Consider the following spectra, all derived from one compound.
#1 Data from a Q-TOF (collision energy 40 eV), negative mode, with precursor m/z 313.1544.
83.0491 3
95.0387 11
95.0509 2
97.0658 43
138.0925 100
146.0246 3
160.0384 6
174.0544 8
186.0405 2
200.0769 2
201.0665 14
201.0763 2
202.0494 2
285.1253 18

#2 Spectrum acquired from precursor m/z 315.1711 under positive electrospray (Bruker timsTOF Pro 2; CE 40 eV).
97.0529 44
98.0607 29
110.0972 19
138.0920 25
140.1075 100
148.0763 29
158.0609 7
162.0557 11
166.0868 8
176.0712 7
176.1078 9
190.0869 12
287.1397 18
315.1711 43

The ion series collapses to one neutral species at 314.1617 from 313.1544 as [M-H]-; 314.1638 from 315.1711 as [M+H]+.
Proposed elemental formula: C18H22N2O3
What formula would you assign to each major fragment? from the [M+H]+ precursor, 148.0763 C9H10NO+; 140.1075 C8H14NO+; 138.0920 C8H12NO+; 98.0607 C5H8NO+; 97.0529 C5H7NO+
Q: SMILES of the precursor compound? Cc1nc(CC(C)C)oc1C(=O)Nc1ccc2c(c1)CCCO2
What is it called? N-(3,4-dihydro-2H-1-benzopyran-6-yl)-4-methyl-2-(2-methylpropyl)-1,3-oxazole-5-carboxamide
